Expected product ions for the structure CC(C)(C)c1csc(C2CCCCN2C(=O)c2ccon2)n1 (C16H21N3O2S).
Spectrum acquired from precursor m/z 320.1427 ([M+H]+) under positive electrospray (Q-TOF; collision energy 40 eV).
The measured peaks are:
BEGIN PEAKS
251.1221 | 76 [C13H19N2OS+]
208.1162 | 71 [C12H18NS+]
194.1007 | 38 [C11H16NS+]
181.0926 | 27 [C10H15NS+]
179.0823 | 42 [C9H11N2O2+]
165.0667 | 100 [C8H9N2O2+]
142.0692 | 29 [C7H12NS+]
96.0089 | 59 [C4H2NO2+]
END PEAKS
